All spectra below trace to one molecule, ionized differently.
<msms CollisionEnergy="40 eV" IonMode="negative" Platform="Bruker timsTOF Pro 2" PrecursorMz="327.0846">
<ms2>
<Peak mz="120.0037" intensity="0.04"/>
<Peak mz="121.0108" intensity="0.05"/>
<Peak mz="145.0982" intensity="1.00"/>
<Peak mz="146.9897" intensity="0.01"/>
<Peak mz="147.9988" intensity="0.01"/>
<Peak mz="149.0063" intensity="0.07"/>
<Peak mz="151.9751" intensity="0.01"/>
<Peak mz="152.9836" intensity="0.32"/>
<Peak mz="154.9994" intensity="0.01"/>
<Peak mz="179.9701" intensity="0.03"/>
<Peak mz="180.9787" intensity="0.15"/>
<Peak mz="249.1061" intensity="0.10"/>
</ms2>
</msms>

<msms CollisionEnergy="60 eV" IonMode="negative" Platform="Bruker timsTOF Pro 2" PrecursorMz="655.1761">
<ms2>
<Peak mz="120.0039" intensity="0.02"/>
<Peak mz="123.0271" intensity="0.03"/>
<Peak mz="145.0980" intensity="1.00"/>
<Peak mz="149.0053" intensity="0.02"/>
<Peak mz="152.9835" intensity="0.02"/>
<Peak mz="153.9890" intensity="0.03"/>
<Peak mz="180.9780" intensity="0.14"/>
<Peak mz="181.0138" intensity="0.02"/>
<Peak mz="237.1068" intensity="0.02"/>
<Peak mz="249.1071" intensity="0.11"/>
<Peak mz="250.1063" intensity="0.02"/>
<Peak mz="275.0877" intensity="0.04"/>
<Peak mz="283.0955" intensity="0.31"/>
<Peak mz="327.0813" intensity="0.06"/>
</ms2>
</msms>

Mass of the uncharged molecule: 328.0919 from 327.0846 as [M-H]-, 328.0917 from 655.1761 as [2M-H]-.
{"formula": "C14H20N2O3S2", "fragments": "from the [M-H]- precursor, 249.1061 C13H17N2OS-; 180.9787 C8H5OS2-; 152.9836 C7H5S2-; 149.0063 C8H5OS-; 145.0982 C6H13N2O2-", "smiles": "CN(C)CCN(CC(=O)O)C(=O)C1SCCc2sccc21", "name": "2-{N-[2-(dimethylamino)ethyl]-1-{4H,6H,7H-thieno[3,2-c]thiopyran-4-yl}formamido}acetic acid"}
